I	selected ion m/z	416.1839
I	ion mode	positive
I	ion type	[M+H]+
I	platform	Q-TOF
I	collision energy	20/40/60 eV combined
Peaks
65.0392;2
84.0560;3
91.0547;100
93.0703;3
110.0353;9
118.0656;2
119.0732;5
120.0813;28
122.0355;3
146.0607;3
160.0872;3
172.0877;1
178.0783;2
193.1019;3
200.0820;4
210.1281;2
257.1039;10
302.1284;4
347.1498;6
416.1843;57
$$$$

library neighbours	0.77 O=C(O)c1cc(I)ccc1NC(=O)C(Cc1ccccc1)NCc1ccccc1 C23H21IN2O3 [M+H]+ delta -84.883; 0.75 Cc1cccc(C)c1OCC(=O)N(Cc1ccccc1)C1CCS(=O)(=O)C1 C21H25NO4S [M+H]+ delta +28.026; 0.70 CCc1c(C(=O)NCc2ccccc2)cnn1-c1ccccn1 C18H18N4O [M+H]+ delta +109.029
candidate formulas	C27H26FNS (-0.9 ppm), C22H21N7O2 (+2.3 ppm), C14H22F5N7O2 (+2.7 ppm), C27H21N5 (-7.4 ppm), C24H30FNS2 (-9.0 ppm); 114 CHNOPSFCl formulas within 10 ppm
formula	C22H21N7O2
precursor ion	C22H22N7O2+
smiles	O=C(NCc1ccc(Cn2cncn2)cc1)C(=O)Nc1ccnn1Cc1ccccc1
